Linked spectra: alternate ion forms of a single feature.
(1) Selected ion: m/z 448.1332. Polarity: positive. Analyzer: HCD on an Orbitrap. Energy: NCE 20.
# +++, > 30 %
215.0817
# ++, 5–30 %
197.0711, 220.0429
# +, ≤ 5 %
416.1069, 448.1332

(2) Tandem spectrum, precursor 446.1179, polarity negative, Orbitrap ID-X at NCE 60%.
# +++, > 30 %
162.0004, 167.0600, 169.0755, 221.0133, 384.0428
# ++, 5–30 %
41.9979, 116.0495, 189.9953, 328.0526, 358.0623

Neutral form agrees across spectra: 447.1259 from 448.1332 as [M+H]+, 447.1252 from 446.1179 as [M-H]-.
Q: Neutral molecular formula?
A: C24H21N3O4S
Q: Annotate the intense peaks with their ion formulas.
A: from the [M+H]+ precursor, 220.0429 C11H10NO2S+, 197.0711 C12H9N2O+
Q: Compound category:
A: Benzenoids / Naphthalenes
Q: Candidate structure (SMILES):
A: CCOc1c(C(=O)OC)sc2ccc(NC(=O)c3[nH]nc4c3CCc3ccccc3-4)cc12
Q: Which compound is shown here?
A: METHYL 5-{1H,4H,5H-BENZO[G]INDAZOLE-3-AMIDO}-3-ETHOXY-1-BENZOTHIOPHENE-2-CARBOXYLATE
